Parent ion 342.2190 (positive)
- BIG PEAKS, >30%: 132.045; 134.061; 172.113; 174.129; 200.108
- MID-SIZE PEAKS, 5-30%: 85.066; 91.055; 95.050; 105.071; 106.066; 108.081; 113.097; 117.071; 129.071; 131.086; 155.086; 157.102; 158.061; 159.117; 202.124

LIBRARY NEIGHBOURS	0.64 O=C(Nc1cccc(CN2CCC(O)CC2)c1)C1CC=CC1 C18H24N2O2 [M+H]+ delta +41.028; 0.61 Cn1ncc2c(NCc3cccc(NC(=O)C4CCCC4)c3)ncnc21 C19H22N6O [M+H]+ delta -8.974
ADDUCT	[M+H]+
FORMULA	C20H27N3O2
GROUPS	amide; benzene ring; pyrazole
SMILES	CCOC1(C(=O)Nc2cccc(Cn3nc(C)cc3C)c2)CCCC1
INSTRUMENT	Bruker timsTOF Pro 2
COLLISION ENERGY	40 eV
